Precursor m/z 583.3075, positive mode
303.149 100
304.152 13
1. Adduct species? [2M+Na]+
2. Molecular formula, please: C15H21FN2O2
3. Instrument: Bruker timsTOF Pro 2
4. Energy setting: 20/40/60 eV combined
5. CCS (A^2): 252.3
